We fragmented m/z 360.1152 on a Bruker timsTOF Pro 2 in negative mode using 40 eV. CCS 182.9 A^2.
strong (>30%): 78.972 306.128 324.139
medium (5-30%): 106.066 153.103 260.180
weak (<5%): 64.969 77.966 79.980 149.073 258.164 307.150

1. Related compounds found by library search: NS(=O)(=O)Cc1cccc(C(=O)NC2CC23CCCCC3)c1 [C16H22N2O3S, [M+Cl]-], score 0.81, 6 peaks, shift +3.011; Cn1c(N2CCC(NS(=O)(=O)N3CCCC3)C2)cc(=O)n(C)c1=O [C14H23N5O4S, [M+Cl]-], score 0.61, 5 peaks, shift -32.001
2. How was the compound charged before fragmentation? [M+Cl]-
3. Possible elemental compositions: C13H25F2N3S2 (0.0 ppm), C15H23N3O3S (-0.7 ppm), C18H19F4N (+1.3 ppm), C16H24NO4P (+4.6 ppm), C12H21F6NO2 (-5.7 ppm); 38 CHNOPSFCl formulas within 10 ppm
4. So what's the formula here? C15H23N3O3S
5. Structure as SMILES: CC(N)C1CCCCN1C(=O)c1cccc(CS(N)(=O)=O)c1
